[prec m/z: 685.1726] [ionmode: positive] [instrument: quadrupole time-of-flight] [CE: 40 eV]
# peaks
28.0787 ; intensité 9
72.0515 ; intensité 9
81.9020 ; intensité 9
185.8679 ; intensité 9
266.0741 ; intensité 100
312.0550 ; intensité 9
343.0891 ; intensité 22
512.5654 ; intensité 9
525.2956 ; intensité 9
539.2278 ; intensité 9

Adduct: [2M+H]+
Neutral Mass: 342.0820
Formula: C13H18N4O3S2
Fragments: 343.0891 C13H19N4O3S2+
Rdbe: 7
